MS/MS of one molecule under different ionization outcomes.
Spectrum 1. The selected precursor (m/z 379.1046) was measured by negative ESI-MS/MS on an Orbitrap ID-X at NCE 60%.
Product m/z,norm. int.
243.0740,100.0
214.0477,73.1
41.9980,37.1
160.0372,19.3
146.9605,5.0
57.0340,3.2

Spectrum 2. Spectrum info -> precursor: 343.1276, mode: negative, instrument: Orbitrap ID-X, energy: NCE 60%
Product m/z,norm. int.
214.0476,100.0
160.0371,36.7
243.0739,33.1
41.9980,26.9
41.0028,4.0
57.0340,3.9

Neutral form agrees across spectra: 344.1352 from 379.1046 as [M+Cl]-, 344.1349 from 343.1276 as [M-H]-.
formula: C16H19F3N2O3
fragments: from the [M+Cl]- precursor, 57.0340 C3H5O-; 41.9980 CNO-
smiles: CC(C)(C)OC(=O)N1CC(C(=O)Nc2cccc(C(F)(F)F)c2)C1
